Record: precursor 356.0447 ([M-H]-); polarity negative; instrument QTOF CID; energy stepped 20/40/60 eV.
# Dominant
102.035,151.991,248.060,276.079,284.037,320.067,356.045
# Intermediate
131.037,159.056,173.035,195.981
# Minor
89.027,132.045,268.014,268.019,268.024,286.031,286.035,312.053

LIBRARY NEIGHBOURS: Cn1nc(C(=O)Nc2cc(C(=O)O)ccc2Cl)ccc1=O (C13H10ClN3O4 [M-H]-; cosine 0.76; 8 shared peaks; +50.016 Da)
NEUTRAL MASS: 357.0516
FORMULA: C17H12ClN3O4
PRECURSOR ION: C17H11ClN3O4-
SMILES: Cn1nc(C(=O)Nc2cc(C(=O)O)ccc2Cl)c2ccccc2c1=O
